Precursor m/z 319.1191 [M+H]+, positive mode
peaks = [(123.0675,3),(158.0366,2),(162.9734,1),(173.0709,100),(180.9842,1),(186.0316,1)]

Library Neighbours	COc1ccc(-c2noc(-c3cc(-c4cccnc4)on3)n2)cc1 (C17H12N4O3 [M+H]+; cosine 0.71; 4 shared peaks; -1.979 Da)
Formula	C18H14N4O2
Fragments	173.0709 C10H9N2O+
Groups	benzene ring, pyrimidine
Name	3-[2-(4-oxo-3(4H)-quinazolinyl)ethyl]-4(3H)-quinazolinone
Smiles	O=c1c2ccccc2ncn1CCn1cnc2ccccc2c1=O
Instrument	Orbitrap ID-X
Collision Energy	30% (normalized)
